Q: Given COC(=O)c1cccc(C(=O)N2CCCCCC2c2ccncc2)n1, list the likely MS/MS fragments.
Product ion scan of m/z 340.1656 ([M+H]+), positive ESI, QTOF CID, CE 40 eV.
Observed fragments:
106.065 ... 13 (C7H8N+);
118.065 ... 19 (C8H8N+);
132.081 ... 12 (C9H10N+);
133.078 ... 12;
134.084 ... 7 (C8H10N2+);
136.040 ... 73 (C7H6NO2+);
147.092 ... 10 (C9H11N2+);
160.112 ... 36 (C11H14N+);
164.034 ... 19 (C8H6NO3+);
175.123 ... 9 (C11H15N2+);
176.131 ... 100 (C11H16N2+);
187.087 ... 7 (C11H11N2O+);
203.118 ... 10 (C12H15N2O+);
247.108 ... 21 (C13H15N2O3+);
261.123 ... 9 (C14H17N2O3+);
308.139 ... 7 (C18H18N3O2+)
CCS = 179.4
